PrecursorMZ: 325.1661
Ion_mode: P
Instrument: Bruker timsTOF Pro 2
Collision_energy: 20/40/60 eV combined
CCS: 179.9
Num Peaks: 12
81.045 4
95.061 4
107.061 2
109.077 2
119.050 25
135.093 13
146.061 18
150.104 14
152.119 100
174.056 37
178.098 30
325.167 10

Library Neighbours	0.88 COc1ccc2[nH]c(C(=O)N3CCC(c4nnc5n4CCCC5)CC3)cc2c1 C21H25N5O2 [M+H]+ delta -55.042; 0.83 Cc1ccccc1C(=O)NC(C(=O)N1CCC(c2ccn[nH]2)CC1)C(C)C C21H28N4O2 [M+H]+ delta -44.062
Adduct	[M+H]+
Formula	C18H20N4O2
Fragments	178.098 C9H12N3O+, 174.056 C10H8NO2+, 152.119 C8H14N3+, 150.104 C8H12N3+, 146.061 C9H8NO+
Groups	amide, methoxy, benzene ring, indole, piperidine, pyrazole
Smiles	COc1ccc2[nH]c(C(=O)N3CCC(c4ccn[nH]4)CC3)cc2c1
